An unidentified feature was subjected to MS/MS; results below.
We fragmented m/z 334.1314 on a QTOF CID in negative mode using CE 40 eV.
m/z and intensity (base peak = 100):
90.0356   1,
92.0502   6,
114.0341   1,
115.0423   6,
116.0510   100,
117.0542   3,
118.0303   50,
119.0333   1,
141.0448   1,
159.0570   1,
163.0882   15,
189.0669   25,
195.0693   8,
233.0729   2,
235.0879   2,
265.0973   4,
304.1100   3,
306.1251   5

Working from [M-H]-: M = 334.1314 + 1.0073 = 335.1387 Da.
formula_candidates=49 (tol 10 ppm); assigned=C18H17N5O2; error=+1.3 ppm; rdbe=13
Sub-formulas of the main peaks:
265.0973 C16H13N2O2-, loss of C2H3N3
189.0669 C10H9N2O2-, loss of C8H7N3
163.0882 C9H11N2O-, loss of C9H5N3O
118.0303 C7H4NO-, loss of C11H12N4O
116.0510 C8H6N-, loss of C10H10N4O2
115.0423 C8H5N-, loss of C10H11N4O2
92.0502 C6H6N-, loss of C12H10N4O2
Pieces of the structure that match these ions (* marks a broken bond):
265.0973 *c1ccc(C(=O)Nc2cccc(C(=O)NCC)c2)cc1
189.0669 *C(=O)Nc1cccc(C(=O)NCC)c1
163.0882 *Nc1cccc(C(=O)NCC)c1
92.0502 *Nc1cccc(*)c1
Assigned: N-[3-(ethylcarbamoyl)phenyl]-4-(1H-1,2,3-triazol-1-yl)benzamide / C18H17N5O2 / CCNC(=O)c1cccc(NC(=O)c2ccc(-n3ccnn3)cc2)c1
